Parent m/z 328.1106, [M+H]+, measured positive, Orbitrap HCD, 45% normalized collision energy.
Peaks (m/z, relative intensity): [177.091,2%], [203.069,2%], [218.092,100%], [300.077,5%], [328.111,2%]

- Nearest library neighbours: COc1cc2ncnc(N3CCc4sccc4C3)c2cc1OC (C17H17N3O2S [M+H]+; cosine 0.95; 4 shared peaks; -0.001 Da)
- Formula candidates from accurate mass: C14H21ClF3NS (-0.6 ppm), C19H18ClNO2 (+2.2 ppm), C17H17N3O2S (-2.5 ppm); 33 CHNOPSFCl formulas within 5 ppm
- Formula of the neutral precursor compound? C17H17N3O2S
- What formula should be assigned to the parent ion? C17H18N3O2S+
- Report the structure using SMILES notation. CC1=C(C(=O)Nc2ccccc2)C(c2ccc(C)o2)NC(=S)N1
